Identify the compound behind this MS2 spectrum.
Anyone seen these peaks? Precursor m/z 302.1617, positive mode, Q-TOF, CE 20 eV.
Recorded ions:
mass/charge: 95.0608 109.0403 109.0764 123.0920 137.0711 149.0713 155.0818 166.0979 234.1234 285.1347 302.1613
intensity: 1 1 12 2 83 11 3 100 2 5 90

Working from [M+H]+: M = 302.1617 - 1.0073 = 301.1544 Da.
formula_candidates=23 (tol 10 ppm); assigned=C15H19N5O2; error=+1.8 ppm; rdbe=9
My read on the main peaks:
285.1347 C15H17N4O2+, loss of ammonia (H3N)
166.0979 C8H12N3O+, loss of C7H8N2O
149.0713 C8H9N2O+, loss of C7H11N3O
137.0711 C7H9N2O+, loss of C8H11N3O
109.0764 C6H9N2+, loss of C9H11N3O2
Matched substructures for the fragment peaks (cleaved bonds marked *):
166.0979 *NC(=O)c1cc(C2CC2)n(C)n1
149.0713 *C(=O)c1cc(C2CC2)n(C)n1
137.0711 *C1(c2ncc[nH]2)CCOC1
109.0764 *c1cc(C2CC2)n(*)n1
So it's Cn1nc(C(=O)NC2(c3ncc[nH]3)CCOC2)cc1C1CC1, which fits C15H19N5O2.
